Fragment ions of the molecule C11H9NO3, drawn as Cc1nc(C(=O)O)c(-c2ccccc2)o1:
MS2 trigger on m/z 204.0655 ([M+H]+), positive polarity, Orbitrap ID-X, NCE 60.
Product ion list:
#Product m/z;Relative intensity;annotation
53.0383;0.04;
77.0383;0.12;C6H5+
89.0383;0.02;
95.0488;0.51;
103.0539;0.33;
105.0332;1.00;
130.0649;0.09;C9H8N+
